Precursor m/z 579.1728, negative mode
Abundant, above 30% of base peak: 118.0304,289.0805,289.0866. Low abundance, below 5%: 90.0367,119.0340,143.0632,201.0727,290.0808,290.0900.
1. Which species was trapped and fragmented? [2M-H]-
2. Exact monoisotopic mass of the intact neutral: 290.0903
3. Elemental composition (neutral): C14H14N2O5
4. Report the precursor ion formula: C28H27N4O10-
5. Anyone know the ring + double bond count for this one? 9
6. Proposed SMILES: N#Cc1ccc(OCC(=O)N2CCOC(C(=O)O)C2)cc1
7. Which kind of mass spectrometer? Bruker timsTOF Pro 2
8. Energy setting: 40 eV
9. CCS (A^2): 230.4
